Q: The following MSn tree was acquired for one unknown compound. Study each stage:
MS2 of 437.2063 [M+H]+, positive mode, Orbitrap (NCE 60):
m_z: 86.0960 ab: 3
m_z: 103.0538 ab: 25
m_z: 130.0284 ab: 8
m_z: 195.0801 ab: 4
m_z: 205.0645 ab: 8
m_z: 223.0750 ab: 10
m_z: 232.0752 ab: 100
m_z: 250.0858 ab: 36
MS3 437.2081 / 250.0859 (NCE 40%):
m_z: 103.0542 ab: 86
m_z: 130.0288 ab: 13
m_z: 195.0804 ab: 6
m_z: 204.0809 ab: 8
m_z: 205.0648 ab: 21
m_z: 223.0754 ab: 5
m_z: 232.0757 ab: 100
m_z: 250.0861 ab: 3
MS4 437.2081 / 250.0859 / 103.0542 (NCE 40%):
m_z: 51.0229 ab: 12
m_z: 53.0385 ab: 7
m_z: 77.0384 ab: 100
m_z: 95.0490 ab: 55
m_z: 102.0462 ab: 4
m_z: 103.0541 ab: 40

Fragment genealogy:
C25H29N2O5+, minus C9H17NO3 gives C16H12NO2+, minus C8H5NO2 gives C8H7+
Q: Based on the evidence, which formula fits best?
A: C25H28N2O5
Q: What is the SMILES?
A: CCOC(=O)C(CC(C)C)NC(=O)C(Cc1ccccc1)N1C(=O)c2ccccc2C1=O
